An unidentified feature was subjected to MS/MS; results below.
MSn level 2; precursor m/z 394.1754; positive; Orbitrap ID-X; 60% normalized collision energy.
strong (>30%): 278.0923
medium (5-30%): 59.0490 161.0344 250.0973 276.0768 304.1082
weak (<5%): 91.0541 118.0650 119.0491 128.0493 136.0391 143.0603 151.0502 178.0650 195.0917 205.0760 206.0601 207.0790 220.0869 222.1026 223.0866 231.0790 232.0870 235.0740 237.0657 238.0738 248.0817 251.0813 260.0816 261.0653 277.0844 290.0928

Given [M+H]+, one obtains M = 394.1754 - 1.0073 = 393.1681 Da.
Of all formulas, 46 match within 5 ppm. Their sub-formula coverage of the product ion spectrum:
C12H21F2N9O4 -0.8 ppm, 85%
C22H23N3O4 -1.9 ppm, 100%
C13H25FN7O4P -2.1 ppm, 92%
Record: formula C22H23N3O4; mass accuracy -1.9 ppm; RDBE 13; chosen by fragment support.
Top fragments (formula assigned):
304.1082 C18H14N3O2+, loss of C4H10O2
278.0923 C16H12N3O2+, loss of C6H12O2
276.0768 C16H10N3O2+, loss of C6H14O2
250.0973 C15H12N3O+, loss of C7H12O3
59.0490 C3H7O+, loss of C19H17N3O3
Fragment-to-structure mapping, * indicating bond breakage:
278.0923 *Oc1cc2ncnc(Nc3cccc(C#C)c3)c2cc1O*
276.0768 *Oc1cc2ncnc(Nc3cccc(C#C)c3)c2cc1O*
Top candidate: Erlotinib, C22H23N3O4, SMILES C#Cc1cccc(Nc2ncnc3cc(OCCOC)c(OCCOC)cc23)c1
